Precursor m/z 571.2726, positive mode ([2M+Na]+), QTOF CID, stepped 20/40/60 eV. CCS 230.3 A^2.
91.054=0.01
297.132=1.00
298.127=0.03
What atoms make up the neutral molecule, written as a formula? C14H18N4O2
What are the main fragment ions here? 297.132 C14H18N4NaO2+
Annotation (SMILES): CCc1cccnc1-c1noc(C2OCCC2CN)n1
